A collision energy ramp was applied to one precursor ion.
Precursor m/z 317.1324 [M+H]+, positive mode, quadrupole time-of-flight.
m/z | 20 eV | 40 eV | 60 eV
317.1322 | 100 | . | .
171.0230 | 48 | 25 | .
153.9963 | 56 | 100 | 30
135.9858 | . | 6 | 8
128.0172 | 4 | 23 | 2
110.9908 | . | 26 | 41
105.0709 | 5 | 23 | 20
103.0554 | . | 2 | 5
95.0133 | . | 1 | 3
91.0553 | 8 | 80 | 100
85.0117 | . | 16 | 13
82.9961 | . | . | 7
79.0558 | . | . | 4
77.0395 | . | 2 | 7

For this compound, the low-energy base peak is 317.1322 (C17H21N2O2S+) and the high-energy base peak is 91.0553 (C7H7+).
Formula	C17H20N2O2S
Smiles	CC(C)(CNC(=O)c1cc(C(N)=O)cs1)Cc1ccccc1
